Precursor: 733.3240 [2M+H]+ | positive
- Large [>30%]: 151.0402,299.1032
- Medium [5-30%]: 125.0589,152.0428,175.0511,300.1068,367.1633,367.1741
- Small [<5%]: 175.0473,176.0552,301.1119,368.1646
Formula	C21H22N2O4
Fragments	299.1032 C16H15N2O4+, 175.0511 C9H7N2O2+, 151.0402 C8H7O3+
Smiles	COc1cc(C(=O)Nc2ccc3c(c2)C(=O)NC3)ccc1OC1CCCC1
Instrument	Bruker timsTOF Pro 2
Collision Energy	60 eV
Ccs	292.6
